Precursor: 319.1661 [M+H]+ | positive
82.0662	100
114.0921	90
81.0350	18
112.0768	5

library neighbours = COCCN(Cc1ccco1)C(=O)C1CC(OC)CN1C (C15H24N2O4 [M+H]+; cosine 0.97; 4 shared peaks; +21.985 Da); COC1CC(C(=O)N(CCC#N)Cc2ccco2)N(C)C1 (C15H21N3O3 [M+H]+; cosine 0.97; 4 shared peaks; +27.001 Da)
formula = C17H22N2O4
fragments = 114.0921 C6H12NO+; 112.0768 C6H10NO+; 82.0662 C5H8N+; 81.0350 C5H5O+
smiles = COC1CC(C(=O)N(Cc2ccco2)Cc2ccco2)N(C)C1
instrument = Bruker timsTOF Pro 2
collision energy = 40 eV
ccs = 171.2
